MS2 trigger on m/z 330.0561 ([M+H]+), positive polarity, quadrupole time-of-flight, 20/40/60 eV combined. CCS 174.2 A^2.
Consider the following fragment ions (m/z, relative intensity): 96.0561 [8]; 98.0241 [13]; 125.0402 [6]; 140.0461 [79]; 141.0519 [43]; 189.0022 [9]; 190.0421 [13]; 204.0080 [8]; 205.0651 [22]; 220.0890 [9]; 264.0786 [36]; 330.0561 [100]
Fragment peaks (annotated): 189.0022 C7H6FO3S+; 125.0402 C7H6FO+; 96.0561 C4H6N3+. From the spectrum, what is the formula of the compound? C12H12FN3O5S. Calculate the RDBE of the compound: 8. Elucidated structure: COc1ccc(S(=O)(=O)Nc2cc(C(=O)O)n(C)n2)cc1F. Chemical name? 3-(3-fluoro-4-methoxybenzenesulfonamido)-1-methyl-1H-pyrazole-5-carboxylic acid.
